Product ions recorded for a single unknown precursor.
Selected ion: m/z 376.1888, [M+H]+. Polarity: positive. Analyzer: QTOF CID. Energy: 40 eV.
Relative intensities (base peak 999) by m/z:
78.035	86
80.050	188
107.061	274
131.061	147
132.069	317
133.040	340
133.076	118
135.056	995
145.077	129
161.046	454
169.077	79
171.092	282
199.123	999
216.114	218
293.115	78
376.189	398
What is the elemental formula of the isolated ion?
C20H22N7O+
Fragment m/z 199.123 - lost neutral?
C7H7N5O
Suggest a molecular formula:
C20H21N7O
Structure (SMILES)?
Cn1nnc2c(C(=O)N3CCC(Cc4nc5ccccc5[nH]4)CC3)ccnc21
